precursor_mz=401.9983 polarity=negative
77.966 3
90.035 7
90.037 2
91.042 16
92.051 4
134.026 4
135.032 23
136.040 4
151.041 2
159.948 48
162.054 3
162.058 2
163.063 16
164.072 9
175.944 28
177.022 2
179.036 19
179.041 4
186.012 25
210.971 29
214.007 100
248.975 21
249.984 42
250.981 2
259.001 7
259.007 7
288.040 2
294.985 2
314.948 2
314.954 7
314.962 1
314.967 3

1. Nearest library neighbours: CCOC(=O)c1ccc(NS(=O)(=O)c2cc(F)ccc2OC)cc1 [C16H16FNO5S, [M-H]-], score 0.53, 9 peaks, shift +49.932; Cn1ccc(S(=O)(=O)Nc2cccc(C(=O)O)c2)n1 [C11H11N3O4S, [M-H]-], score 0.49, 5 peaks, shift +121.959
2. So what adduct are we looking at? [M-H]-
3. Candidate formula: C16H15Cl2NO5S
4. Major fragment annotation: 164.072 C9H10NO2-; 136.040 C7H6NO2-; 135.032 C7H5NO2-; 134.026 C7H4NO2-; 92.051 C6H6N-; 91.042 C6H5N-; 90.035 C6H4N-
5. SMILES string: CCOC(=O)c1ccc(NS(=O)(=O)c2ccc(Cl)c(Cl)c2OC)cc1
6. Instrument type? Bruker timsTOF Pro 2
7. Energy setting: 60 eV
8. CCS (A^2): 192.2
